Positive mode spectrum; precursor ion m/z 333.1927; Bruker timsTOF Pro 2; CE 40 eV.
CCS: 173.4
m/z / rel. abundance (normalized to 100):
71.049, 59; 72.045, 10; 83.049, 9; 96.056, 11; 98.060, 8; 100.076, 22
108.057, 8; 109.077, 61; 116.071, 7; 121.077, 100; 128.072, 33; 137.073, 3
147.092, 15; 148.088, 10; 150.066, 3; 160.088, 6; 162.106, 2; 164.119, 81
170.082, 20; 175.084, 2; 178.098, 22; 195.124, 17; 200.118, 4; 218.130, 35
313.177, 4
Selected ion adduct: [M+H]+. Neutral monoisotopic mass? 332.1848. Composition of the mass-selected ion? C17H25N4O3+. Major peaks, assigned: 164.119 C9H14N3+, 121.077 C7H9N2+, 109.077 C6H9N2+. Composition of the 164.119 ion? C9H14N3+. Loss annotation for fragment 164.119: C8H11NO3. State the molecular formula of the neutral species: C17H24N4O3. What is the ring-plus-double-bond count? 8. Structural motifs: amide, aniline nitrogen, pyridine, piperazine. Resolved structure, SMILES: O=C(NCCC(=O)N1CCN(c2ccccn2)CC1)C1CCCO1. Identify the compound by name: N-{3-oxo-3-[4-(pyridin-2-yl)piperazin-1-yl]propyl}oxolane-2-carboxamide.
